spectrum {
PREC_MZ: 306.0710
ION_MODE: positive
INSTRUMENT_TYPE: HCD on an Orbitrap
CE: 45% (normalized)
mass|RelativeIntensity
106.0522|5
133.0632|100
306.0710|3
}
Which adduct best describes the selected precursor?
[M+H]+
Theoretical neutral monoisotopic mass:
305.0634
Which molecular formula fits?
C14H12FN3O2S
Give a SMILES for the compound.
Cc1cc(F)ccc1S(=O)(=O)Nc1ccn2nccc2c1
